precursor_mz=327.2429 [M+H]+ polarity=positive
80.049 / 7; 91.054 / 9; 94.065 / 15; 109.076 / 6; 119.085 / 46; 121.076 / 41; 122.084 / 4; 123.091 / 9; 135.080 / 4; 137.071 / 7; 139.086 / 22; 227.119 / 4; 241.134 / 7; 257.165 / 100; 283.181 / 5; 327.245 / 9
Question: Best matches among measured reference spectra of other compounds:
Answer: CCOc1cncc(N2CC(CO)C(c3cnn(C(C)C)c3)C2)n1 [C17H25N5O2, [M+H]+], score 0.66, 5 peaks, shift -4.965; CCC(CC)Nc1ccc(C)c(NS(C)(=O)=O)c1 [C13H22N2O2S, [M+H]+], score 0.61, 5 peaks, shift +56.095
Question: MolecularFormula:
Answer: C21H30N2O
Question: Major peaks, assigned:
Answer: 257.165 C16H21N2O+; 139.086 C7H11N2O+; 137.071 C7H9N2O+; 123.091 C7H11N2+; 121.076 C7H9N2+; 119.085 C9H11+; 94.065 C6H8N+; 91.054 C7H7+
Question: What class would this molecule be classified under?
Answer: Organooxygen compounds / Ethers
Question: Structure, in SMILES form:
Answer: CCC(CC)Nc1cc(C)nc(Oc2c(C)cc(C)cc2C)c1C
Question: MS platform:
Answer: Orbitrap ID-X
Question: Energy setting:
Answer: NCE 60
